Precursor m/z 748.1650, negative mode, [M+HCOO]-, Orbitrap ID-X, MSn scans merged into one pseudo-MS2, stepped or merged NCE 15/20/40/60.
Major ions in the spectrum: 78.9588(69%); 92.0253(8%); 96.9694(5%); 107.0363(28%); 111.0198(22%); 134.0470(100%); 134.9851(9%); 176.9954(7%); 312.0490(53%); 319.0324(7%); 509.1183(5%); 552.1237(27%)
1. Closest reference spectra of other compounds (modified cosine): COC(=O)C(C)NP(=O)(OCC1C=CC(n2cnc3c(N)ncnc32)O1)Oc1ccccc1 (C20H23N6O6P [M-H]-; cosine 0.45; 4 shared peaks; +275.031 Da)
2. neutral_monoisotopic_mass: 703.1673
3. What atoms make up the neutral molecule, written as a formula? C25H34N7O13PS
4. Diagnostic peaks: 134.0470 = deprotonated adenine, 96.9694 = dihydrogen phosphate, 78.9588 = metaphosphate
5. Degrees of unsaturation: 13
6. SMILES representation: COC1C(OP(=O)(OCC2OC(n3cnc4c(N)ncnc43)CC2O)SCOC(=O)OC(C)C)C(CO)OC1n1ccc(=O)[nH]c1=O
7. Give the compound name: Inarigivir soproxil
